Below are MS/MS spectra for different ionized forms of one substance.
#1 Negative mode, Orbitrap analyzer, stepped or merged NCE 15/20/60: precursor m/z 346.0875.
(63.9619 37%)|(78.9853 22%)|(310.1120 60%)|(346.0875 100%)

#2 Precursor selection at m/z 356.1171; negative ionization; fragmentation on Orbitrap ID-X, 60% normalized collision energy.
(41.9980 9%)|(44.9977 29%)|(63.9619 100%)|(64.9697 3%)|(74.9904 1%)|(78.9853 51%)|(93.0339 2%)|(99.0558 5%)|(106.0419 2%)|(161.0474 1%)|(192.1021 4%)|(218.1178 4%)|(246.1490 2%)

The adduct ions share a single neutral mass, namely 311.1181 from 346.0875 as [M+Cl]-, 311.1189 from 356.1171 as [M+HCOO]-.
FORMULA: C15H21NO4S
FRAGMENTS: from the [M+Cl]- precursor, 310.1120 C15H20NO4S-, 78.9853 CH3O2S-, 63.9619 O2S-
SMILES: CCCCOc1ccc(C(=O)NC2CCS(=O)(=O)C2)cc1
NAME: 4-butoxy-N-(1,1-dioxidotetrahydrothiophen-3-yl)benzamide
